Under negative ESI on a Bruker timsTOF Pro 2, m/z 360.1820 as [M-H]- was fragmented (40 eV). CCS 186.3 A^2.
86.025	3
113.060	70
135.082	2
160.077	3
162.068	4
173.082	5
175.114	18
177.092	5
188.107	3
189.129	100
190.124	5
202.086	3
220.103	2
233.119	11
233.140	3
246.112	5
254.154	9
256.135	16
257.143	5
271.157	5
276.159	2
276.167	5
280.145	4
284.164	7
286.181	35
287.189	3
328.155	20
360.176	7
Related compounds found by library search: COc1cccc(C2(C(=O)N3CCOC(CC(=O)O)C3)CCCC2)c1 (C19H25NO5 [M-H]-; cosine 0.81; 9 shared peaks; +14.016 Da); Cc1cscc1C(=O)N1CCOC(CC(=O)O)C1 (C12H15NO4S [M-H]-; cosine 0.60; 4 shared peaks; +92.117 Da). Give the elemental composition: C20H27NO5. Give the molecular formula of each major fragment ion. 286.181 C18H24NO2-, 189.129 C13H17O-, 113.060 C6H9O2-. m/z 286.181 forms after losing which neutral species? C2H2O3. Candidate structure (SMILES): c1cc(C2(C(=O)N3CCOC(CC(=O)O)C3)CCCC2)cc(OC)c1C.
